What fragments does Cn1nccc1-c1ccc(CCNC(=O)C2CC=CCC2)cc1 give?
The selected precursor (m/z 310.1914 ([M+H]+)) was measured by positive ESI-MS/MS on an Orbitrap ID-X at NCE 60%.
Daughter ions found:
         M/Z          int        label
--------------------------------------
      42.034            3       C2H4N+
      79.054            3        C6H7+
      81.069           10        C6H9+
     117.069            7
     130.065            5       C9H8N+
     143.073           10      C10H9N+
     144.080           21     C10H10N+
     155.060            3     C10H7N2+
     157.076           14     C10H9N2+
     158.096           14     C11H12N+
     170.083            5    C11H10N2+
     171.091            3    C11H11N2+
     172.099           18    C11H12N2+
     185.107          100    C12H13N2+
     202.133            3    C12H16N3+
     256.144            5   C15H18N3O+
